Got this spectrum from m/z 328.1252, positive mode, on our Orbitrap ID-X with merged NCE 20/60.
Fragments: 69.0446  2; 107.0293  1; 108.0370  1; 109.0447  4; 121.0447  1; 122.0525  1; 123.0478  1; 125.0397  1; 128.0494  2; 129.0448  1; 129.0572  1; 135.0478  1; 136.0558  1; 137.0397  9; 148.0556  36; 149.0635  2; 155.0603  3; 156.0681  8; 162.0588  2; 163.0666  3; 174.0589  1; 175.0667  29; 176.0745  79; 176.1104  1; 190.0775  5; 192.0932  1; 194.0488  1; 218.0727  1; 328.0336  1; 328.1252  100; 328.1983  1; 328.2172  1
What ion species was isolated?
[M+H]+
If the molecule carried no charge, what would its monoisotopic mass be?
327.1183
Chemical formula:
C18H15F2N3O
Elemental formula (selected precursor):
C18H16F2N3O+
Interpreted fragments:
176.0745 C10H9FN2+, 175.0667 C10H8FN2+, 148.0556 C9H7FN+
Which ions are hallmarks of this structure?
109.0447 = fluorobenzyl
Inferred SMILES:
c1(C)ccc(F)cc1C(=O)NCc1ccc(-n2ccnc2)c(F)c1
